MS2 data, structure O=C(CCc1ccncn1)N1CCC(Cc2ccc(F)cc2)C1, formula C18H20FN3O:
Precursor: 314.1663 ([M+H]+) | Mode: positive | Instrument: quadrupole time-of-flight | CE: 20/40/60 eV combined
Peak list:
(135.0561) 100 [C7H7N2O+]; (107.0610) 66; (180.1192) 11 [C11H15FN+]; (80.0505) 6; (314.1668) 5 [C18H21FN3O+]; (79.0300) 2
Collision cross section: 174.8
